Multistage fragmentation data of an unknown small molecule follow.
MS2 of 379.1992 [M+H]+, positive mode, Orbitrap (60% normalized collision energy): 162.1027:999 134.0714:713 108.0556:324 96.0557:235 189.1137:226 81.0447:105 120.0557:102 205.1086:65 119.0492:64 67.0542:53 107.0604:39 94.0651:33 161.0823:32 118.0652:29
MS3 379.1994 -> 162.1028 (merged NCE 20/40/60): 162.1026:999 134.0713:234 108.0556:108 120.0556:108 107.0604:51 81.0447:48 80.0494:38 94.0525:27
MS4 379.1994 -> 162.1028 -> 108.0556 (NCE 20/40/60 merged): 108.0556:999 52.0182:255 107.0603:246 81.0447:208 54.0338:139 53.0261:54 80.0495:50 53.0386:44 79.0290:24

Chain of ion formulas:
C19H23N8O+ -(C10H11N5O)-> C9H12N3+ -(C4H6)-> C5H6N3+
{"formula": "C19H22N8O", "smiles": "Cc1ccc(-c2nnn(CC(=O)NC3CCCN(c4cccnn4)C3)n2)cc1"}
